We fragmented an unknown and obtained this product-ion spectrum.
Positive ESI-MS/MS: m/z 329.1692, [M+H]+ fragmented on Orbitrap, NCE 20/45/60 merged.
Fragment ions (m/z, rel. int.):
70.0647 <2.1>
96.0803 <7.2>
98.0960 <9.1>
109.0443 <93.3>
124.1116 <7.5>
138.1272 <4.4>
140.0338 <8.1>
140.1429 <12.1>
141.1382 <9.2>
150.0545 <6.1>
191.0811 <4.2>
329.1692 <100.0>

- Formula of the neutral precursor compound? C16H25FN2O2S
- Inferred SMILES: c1(F)ccc(CS(=O)(=O)NCC2CCN(C(C)C)CC2)cc1
